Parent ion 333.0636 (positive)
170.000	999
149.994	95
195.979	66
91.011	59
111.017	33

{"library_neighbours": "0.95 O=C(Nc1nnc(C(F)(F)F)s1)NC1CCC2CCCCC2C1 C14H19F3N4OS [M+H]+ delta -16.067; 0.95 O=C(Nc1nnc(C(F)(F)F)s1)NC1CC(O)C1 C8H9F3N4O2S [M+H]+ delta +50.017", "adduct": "[M+H]+", "formula": "C12H11F3N4O2S", "fragments": "195.979 C4HF3N3OS+, 170.000 C3H3F3N3S+, 149.994 C3H2F2N3S+", "rdbe": "8", "smiles": "c1ccccc1OCCNC(=O)Nc1nnc(C(F)(F)F)s1", "name": "1-(2-phenoxyethyl)-3-[5-(trifluoromethyl)-1,3,4-thiadiazol-2-yl]urea", "instrument": "Bruker timsTOF Pro 2", "collision_energy": "40 eV", "ccs": "244.8"}
